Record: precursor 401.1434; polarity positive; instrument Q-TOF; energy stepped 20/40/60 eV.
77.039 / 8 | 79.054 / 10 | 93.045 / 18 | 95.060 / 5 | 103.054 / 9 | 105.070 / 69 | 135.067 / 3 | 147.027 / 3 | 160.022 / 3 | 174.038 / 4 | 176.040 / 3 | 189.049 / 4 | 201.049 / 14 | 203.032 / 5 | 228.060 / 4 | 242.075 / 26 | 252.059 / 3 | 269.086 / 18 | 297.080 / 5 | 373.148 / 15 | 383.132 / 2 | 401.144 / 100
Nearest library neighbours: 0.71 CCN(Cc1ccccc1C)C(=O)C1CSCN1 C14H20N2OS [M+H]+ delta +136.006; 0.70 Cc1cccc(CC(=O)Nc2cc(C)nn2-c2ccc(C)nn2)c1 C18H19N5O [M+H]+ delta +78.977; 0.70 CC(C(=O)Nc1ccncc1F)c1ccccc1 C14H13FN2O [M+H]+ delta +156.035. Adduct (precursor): [M+H]+. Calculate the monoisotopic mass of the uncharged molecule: 400.1358. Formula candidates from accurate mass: C23H20N4OS (+0.9 ppm), C23H17FN4O2 (+6.4 ppm), C12H17F5N8O2 (-8.3 ppm); 153 CHNOPSFCl formulas within 10 ppm. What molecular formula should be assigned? C23H20N4OS. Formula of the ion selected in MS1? C23H21N4OS+. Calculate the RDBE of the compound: 16. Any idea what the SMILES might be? Cc1nccc(C(=O)N(CCc2ccccc2)c2nc(-c3ccccc3)cs2)n1.
